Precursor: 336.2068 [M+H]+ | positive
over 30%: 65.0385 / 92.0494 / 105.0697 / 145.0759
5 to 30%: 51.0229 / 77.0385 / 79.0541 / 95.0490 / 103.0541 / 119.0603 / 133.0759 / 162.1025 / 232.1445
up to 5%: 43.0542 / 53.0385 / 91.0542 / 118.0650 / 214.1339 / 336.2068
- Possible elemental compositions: C13H26F5N3O (-0.2 ppm), C21H25N3O (-0.7 ppm), C13H29N5O3S (+1.2 ppm), C8H24F3N9O2 (-2.9 ppm), C16H25F4N3 (+3.2 ppm); 9 CHNOPSFCl formulas within 5 ppm
- Elemental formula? C21H25N3O
- Fragment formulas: 232.1445 C13H18N3O+, 162.1025 C9H12N3+, 145.0759 C9H9N2+, 133.0759 C8H9N2+, 105.0697 C8H9+, 79.0541 C6H7+, 77.0385 C6H5+, 51.0229 C4H3+
- Which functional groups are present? amide, benzene ring, imidazole
- SMILES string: CC(C)C(=O)NCCc1nc2ccccc2n1C(C)c1ccccc1
- Instrument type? Orbitrap ID-X, MSn scans merged into one pseudo-MS2
- Collision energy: stepped or merged NCE 20/30/40/60
